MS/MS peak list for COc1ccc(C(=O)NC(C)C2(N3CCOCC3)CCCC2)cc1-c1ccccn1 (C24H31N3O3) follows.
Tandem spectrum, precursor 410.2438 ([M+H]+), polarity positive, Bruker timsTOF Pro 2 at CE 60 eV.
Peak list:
229.098[36%]
214.075[79%]
213.071[13%]
212.072[80%]
198.056[69%]
186.092[17%]
184.077[51%]
171.069[34%]
169.053[100%]
156.082[8%]
154.066[6%]
95.086[23%]
Ion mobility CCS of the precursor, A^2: 206.0
